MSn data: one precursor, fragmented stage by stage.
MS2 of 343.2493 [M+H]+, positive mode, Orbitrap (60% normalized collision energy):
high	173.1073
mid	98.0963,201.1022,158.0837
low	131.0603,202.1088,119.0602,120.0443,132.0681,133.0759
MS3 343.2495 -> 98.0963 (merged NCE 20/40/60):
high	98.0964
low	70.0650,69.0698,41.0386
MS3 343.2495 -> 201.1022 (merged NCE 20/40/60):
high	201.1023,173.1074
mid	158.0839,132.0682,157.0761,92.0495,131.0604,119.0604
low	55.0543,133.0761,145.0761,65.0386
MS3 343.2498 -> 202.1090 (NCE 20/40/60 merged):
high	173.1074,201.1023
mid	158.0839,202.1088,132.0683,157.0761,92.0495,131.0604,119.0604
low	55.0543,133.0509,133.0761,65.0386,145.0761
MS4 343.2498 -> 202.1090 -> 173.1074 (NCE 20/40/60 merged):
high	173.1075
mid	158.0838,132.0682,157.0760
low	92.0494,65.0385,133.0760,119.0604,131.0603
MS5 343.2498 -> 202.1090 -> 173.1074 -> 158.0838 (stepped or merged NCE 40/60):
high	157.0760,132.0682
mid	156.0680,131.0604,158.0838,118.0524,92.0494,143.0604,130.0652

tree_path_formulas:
C20H31N4O+ -(C14H19N3O)-> C6H12N+
C20H31N4O+ -(C8H18N2)-> C12H13N2O+
C20H31N4O+ -(C8H17N2)-> C12H14N2O+ -(CHO)-> C11H13N2+ -(CH3)-> C10H10N2+
FORMULA: C20H30N4O
SMILES: CN(C)CC1CCN(C(=O)C(C)(C)Cc2nc3ccccc3[nH]2)CC1
